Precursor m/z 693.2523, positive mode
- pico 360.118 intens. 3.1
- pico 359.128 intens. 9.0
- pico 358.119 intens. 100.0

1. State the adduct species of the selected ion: [2M+Na]+
2. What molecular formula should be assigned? C16H21N3O3S
3. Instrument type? Bruker timsTOF Pro 2
4. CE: 40 eV
5. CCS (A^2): 237.8
